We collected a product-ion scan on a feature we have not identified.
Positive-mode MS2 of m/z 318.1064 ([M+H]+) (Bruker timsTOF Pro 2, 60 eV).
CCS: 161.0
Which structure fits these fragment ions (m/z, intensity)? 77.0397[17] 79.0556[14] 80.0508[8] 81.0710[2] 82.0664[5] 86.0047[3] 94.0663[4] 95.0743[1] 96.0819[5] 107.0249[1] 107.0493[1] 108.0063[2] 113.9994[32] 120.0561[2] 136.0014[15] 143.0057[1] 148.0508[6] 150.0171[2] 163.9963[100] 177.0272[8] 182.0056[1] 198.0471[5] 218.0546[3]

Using [M+H]+, the arithmetic 318.1064 - 1.0073 gives 317.0991 Da for M.
Formula: C13H14F3N3O3, +1.3 ppm, RDBE 7 (one of 52 candidates at 10 ppm).
Interpreting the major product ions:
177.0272 C6H4F3N2O+, loss of C7H11NO2
163.9963 C5HF3NO2+, loss of C8H14N2O
136.0014 C4HF3NO+, loss of C9H14N2O2
96.0819 C6H10N+, loss of C7H5F3N2O3
82.0664 C5H8N+, loss of C8H7F3N2O3
Substructure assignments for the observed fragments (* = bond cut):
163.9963 *C(=O)c1ncoc1C(F)(F)F
136.0014 *c1ncoc1C(F)(F)F
All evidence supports C13H14F3N3O3 with the connectivity CN1CC2CCC(CC1=O)N2C(=O)c1ncoc1C(F)(F)F.
